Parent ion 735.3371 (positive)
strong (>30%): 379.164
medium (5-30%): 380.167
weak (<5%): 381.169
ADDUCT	[2M+Na]+
NEUTRAL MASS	356.1736
FORMULA	C20H24N2O4
PRECURSOR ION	C40H48N4NaO8+
NAME	1-(1-methyl-2-oxo-1,2,3,4-tetrahydroquinoline-4-carbonyl)-octahydro-1H-indole-2-carboxylic acid
SMILES	CN1C(=O)CC(C(=O)N2C(C(=O)O)CC3CCCCC32)c2ccccc21
INSTRUMENT	Bruker timsTOF Pro 2
COLLISION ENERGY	40 eV
CCS	267.1
